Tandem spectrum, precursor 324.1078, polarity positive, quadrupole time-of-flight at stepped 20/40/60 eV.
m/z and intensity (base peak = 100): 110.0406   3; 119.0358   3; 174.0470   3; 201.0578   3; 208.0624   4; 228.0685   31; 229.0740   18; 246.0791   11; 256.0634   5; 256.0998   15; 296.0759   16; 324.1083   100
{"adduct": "[M+H]+", "neutral_mass": "323.0994", "precursor_ion": "C14H13F3N5O+", "formula": "C14H12F3N5O", "rdbe": "10", "smiles": "CCn1cnc2c(Nc3ccc(OC(F)F)c(F)c3)ncnc21", "name": "N-[4-(difluoromethoxy)-3-fluorophenyl]-9-ethyl-9H-purin-6-amine"}
